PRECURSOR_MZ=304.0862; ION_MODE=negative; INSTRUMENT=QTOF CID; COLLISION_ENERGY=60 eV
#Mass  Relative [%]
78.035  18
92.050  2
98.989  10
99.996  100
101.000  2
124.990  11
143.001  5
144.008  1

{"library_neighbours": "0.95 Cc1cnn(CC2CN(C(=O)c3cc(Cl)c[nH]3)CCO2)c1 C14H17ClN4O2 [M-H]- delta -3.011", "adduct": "[M-H]-", "neutral_mass": "305.0931", "formula": "C15H16ClN3O2", "groups": "amide, pyridine, aryl chloride", "smiles": "O=C(NC1CCCOC1c1ccncc1)c1cc(Cl)c[nH]1"}
